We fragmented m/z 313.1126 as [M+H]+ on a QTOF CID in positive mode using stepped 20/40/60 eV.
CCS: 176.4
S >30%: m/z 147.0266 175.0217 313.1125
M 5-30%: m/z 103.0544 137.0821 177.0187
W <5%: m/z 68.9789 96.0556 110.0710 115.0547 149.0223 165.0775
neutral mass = 312.1045
precursor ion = C16H17N4OS+
formula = C16H16N4OS
smiles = n1nc(C)n2c1CN(C(=O)c1sc3ccccc3c1C)CC2
